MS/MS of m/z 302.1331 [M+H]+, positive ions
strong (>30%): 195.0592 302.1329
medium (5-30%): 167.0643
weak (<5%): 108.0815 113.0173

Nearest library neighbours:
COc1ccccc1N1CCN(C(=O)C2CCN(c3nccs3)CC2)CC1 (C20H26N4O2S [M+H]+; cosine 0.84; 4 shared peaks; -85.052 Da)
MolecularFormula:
C16H19N3OS
For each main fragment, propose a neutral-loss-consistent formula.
195.0592 C9H11N2OS+, 167.0643 C8H11N2S+, 113.0173 C4H5N2S+
How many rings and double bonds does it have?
9
Structure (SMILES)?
CN(C(=O)C1CCN(c2nccs2)CC1)c1ccccc1
Instrument:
Bruker timsTOF Pro 2
Collision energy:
20 eV
CCS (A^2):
171.6
